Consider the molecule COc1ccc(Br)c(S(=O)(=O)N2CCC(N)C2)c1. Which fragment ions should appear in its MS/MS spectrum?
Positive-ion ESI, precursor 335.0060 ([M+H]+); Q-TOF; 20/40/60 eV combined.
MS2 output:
77.0386, int 3; 78.0470, int 19; 85.0762, int 3; 124.0517, int 3; 141.9420, int 5; 154.9495, int 27;
156.9652, int 4; 169.9368, int 48; 184.9600, int 78; 248.9214, int 20; 317.9799, int 69; 335.0065, int 100
CCS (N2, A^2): 166.3
